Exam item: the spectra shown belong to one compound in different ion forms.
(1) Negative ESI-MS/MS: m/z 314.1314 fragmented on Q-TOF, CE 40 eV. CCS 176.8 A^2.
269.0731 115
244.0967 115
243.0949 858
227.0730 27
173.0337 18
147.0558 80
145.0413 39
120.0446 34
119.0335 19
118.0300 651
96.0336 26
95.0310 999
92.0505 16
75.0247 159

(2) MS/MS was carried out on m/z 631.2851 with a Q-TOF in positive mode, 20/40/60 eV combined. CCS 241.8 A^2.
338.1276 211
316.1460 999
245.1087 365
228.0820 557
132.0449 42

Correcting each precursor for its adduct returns 315.1387 from 314.1314 as [M-H]-, 315.1389 from 631.2851 as [2M+H]+.
What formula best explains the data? C17H18FN3O2. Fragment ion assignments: from the [2M+H]+ precursor, 316.1460 C17H19FN3O2+, 245.1087 C14H14FN2O+, 228.0820 C14H11FNO+, 132.0449 C8H6NO+. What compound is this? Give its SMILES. CCNC(=O)NCc1cccc(NC(=O)c2cccc(F)c2)c1.
